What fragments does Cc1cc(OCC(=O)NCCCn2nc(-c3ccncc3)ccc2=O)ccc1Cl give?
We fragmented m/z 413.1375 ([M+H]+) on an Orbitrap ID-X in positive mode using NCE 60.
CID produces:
strong (>30%): 99.068 186.066 214.098 174.066 155.026
medium (5-30%): 159.055 204.077 117.057 158.071 208.087 91.054
weak (<5%): 127.031 143.060 200.082 42.034 43.042
